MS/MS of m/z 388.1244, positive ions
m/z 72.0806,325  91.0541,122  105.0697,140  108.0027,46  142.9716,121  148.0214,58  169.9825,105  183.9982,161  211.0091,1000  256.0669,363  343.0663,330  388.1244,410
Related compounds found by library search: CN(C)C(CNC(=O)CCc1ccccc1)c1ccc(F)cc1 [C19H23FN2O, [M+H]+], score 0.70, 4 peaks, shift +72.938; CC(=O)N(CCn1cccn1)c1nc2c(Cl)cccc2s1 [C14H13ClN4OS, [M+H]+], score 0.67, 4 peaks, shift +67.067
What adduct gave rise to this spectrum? [M+H]+
Which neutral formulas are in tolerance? C20H22ClN3OS (-0.2 ppm), C12H18ClN9O4 (+0.2 ppm), C12H26ClN5O3S2 (+1.5 ppm); 66 CHNOPSFCl formulas within 5 ppm
Predicted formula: C20H22ClN3OS
Elemental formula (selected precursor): C20H23ClN3OS+
Resolved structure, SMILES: CN(C)CCN(C(=O)CCc1ccccc1)c1nc2c(Cl)cccc2s1
Instrument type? Orbitrap ID-X, MSn scans merged into one pseudo-MS2
CE: stepped or merged NCE 20/30/40/60
